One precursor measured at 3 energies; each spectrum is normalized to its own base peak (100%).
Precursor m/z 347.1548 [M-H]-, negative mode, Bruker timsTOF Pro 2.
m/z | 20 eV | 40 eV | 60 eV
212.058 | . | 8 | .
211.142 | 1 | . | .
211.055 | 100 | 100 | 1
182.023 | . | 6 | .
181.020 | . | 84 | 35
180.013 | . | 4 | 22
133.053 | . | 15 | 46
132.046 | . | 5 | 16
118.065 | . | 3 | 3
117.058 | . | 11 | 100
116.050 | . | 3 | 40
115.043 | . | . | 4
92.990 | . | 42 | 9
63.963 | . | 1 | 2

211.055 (C9H11N2O2S-) dominates at low energy and 117.058 (C8H7N-) at high energy.
Give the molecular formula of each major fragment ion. 211.055 C9H11N2O2S-, 180.013 C8H6NO2S-, 117.058 C8H7N-, 116.050 C8H6N-, 92.990 CH3NO2S-. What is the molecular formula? C17H24N4O2S. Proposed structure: CNS(=O)(=O)c1ccc2c(c1)CCN2Cc1c[nH]nc1C(C)(C)C. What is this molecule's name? 1-[(3-tert-butyl-1H-pyrazol-4-yl)methyl]-N-methyl-2,3-dihydro-1H-indole-5-sulfonamide.
